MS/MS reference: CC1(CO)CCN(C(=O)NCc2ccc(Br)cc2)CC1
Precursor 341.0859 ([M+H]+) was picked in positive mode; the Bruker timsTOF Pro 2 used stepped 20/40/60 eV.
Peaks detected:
130.1232 999 C7H16NO+
341.0863 248 C15H22BrN2O2+
112.1121 205 C7H14N+
168.9651 186 C7H6Br+
156.1027 139 C8H14NO2+
70.0651 74 C4H8N+
90.0466 71 C7H6+
83.0855 60 C6H11+
89.0389 37 C7H5+
Ion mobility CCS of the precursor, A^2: 176.3
